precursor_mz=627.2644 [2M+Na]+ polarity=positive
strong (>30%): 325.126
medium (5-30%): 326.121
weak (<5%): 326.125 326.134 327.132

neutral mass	302.1379
formula	C15H18N4O3
instrument	Bruker timsTOF Pro 2
collision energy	20 eV
ccs	233.7
